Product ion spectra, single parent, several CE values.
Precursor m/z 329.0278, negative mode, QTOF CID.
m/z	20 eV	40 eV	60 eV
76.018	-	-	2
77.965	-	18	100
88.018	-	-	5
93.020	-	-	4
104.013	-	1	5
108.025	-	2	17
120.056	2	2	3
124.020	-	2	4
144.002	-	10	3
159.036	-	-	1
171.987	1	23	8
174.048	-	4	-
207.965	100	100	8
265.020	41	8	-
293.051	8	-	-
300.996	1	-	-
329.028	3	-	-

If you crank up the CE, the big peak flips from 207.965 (C6H4ClFNO2S-) to 77.965 (NO2S-).
adduct	[M-H]-
fragments	265.020 C10H6FN4O2S-; 207.965 C6H4ClFNO2S-; 171.987 C6H3FNO2S-; 77.965 NO2S-
formula	C12H12ClFN4O2S
smiles	c1nnc(C2(NS(=O)(=O)c3ccc(F)cc3Cl)CCC2)[nH]1
